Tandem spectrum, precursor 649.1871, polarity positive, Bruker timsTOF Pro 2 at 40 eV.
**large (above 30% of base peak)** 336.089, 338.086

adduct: [2M+Na]+
neutral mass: 313.0993
formula: C14H17ClFN3O2
